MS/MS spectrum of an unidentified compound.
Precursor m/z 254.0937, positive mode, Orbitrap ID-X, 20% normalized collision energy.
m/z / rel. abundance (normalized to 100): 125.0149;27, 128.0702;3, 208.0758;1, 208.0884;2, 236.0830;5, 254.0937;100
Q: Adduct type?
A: [M+H]+
Q: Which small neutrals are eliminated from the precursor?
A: H2O (water) to 236.0830
Q: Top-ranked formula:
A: C13H16ClNO2
Q: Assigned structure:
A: O=C(O)C1CCCN(Cc2ccccc2Cl)C1
